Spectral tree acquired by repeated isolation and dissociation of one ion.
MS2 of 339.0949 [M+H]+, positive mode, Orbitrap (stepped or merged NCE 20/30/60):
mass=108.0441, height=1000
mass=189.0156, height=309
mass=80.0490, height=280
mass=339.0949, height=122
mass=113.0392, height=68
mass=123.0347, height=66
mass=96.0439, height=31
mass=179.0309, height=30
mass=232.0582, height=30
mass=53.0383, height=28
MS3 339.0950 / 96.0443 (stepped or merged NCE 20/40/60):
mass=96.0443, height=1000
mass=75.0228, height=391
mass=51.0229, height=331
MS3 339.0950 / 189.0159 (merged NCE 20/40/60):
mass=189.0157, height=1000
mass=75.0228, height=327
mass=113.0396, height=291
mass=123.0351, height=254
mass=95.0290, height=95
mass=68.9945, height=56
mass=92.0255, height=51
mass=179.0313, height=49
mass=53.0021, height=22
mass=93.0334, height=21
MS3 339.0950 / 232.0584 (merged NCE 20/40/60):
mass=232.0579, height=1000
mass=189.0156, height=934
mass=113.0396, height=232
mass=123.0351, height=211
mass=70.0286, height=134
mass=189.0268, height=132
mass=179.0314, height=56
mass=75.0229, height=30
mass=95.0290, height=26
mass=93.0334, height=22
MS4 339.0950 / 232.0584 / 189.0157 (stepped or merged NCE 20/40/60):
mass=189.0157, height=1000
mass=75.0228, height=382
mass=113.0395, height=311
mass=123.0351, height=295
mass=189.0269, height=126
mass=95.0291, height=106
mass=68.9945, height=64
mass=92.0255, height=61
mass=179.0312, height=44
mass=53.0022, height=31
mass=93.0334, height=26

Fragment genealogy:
C16H14F3N2O3+, minus C11H8F3NO2 gives C5H6NO+
C16H14F3N2O3+, minus C8H10N2O gives C8H4F3O2+
C16H14F3N2O3+, minus C6H5NO gives C10H9F3NO2+, minus C2H5N gives C8H4F3O2+
{"formula": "C16H13F3N2O3", "smiles": "O=C(c1ccc(OC(F)(F)F)cc1)N1CCOc2ncccc2C1"}
